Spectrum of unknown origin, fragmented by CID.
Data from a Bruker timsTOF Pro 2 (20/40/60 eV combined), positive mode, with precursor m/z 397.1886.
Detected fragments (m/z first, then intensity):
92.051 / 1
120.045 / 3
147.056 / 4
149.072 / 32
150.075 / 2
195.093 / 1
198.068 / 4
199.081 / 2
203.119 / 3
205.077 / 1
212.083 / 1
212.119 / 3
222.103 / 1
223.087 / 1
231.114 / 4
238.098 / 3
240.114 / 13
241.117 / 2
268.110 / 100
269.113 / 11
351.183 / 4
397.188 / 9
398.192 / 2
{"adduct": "[M+H]+", "neutral_mass": "396.1798", "precursor_ion": "C21H25N4O4+", "formula": "C21H24N4O4", "rdbe": "12", "groups": "carboxylic acid, amide, benzene ring, piperidine, pyrazole", "smiles": "O=C(Nc1cccc(C(=O)N2CCCCC2C(=O)O)c1)c1n[nH]c2c1CCCC2"}
